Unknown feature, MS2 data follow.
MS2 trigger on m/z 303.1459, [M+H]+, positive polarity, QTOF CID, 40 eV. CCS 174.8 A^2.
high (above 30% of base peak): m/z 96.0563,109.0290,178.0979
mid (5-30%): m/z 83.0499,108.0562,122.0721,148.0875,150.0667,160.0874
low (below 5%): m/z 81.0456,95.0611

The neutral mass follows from [M+H]+ as 303.1459 - 1.0073 = 302.1386 Da.
Accurate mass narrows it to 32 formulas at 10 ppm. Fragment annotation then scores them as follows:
C15H18N4O3 +2.4 ppm, 100%
C13H23N2O4P -3.0 ppm, 100%
C14H23ClN2O3 -3.6 ppm, 100%
C9H19N8O2P +5.8 ppm, 100%
Rather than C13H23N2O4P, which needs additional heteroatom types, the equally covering C15H18N4O3 is selected (+2.4 ppm, RDBE 9).
Can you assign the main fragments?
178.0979 C9H12N3O+, loss of C6H7NO2
109.0290 C6H5O2+, loss of C9H14N4O
108.0562 C5H6N3+, loss of C10H13NO3
96.0563 C4H6N3+, loss of C11H13NO3
83.0499 C5H7O+, loss of C10H12N4O2
Fragment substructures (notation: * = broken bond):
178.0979 *C1CCOCC1Nc1ccncn1
109.0290 *C(=O)c1cocc1C
108.0562 *C(*)Nc1ccncn1
96.0563 *Nc1ccncn1
Thus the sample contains 4-methyl-N-[(3S,4S)-3-[(pyrimidin-4-yl)amino]oxan-4-yl]furan-3-carboxamide (C15H18N4O3), drawn as Cc1cocc1C(=O)NC1CCOCC1Nc1ccncn1.
